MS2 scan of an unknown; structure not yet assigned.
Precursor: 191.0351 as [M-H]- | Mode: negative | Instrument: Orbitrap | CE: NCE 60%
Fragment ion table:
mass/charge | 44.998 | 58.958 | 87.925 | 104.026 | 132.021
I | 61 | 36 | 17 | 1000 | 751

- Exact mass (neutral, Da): 192.0423
- Identify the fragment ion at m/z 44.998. CHO2-
- m/z 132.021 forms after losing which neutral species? C2H3O2
- From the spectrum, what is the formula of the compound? C10H8O4
- What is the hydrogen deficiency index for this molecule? 7
- Predicted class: Organoheterocyclic compounds / Benzofurans
- Functional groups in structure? carboxylic acid, methoxy, benzene ring, furan
- Inferred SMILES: c12cccc(OC)c1oc(C(=O)O)c2
